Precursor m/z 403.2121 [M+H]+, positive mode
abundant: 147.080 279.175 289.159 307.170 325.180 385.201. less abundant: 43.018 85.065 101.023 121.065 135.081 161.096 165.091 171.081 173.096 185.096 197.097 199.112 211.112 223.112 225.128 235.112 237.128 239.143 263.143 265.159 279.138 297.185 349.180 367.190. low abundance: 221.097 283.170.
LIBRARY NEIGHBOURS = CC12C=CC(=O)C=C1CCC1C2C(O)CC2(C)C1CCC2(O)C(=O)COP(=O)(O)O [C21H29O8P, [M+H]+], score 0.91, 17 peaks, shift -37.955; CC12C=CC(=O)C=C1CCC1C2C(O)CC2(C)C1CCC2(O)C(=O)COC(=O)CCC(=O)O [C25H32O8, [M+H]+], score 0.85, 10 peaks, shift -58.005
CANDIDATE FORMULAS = C19H27ClN8 (+0.3 ppm), C24H34OS2 (-0.7 ppm), C23H30O6 (+1.5 ppm), C21H32F2O3S (+2.0 ppm); 50 CHNOPSFCl formulas within 5 ppm
FORMULA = C23H30O6
GROUPS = ester, ketone, alcohol, steroid-type tetracycle
SMILES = CC(=O)OCC(=O)C1(O)CCC2C3CCC4=CC(=O)C=CC4(C)C3C(O)CC21C
NAME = prednisolone acetate
REPORTED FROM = Rehmannia glutinosa
INSTRUMENT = Orbitrap ID-X
COLLISION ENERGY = 15% (normalized)
